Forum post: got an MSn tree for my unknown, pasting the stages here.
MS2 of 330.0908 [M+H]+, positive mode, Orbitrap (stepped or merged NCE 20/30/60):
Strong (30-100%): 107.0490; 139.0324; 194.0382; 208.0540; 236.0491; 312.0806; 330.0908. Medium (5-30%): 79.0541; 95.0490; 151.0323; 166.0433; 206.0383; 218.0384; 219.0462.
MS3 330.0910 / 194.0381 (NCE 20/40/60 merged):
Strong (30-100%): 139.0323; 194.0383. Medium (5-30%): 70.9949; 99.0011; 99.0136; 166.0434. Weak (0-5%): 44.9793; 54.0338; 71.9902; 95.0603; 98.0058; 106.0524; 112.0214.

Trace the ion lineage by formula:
C16H16N3O3S+, minus C8H8O2 gives C8H8N3OS+
{"formula": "C16H15N3O3S", "smiles": "Cc1nc2scc(C)n2c(=O)c1NC(=O)COc1ccccc1"}
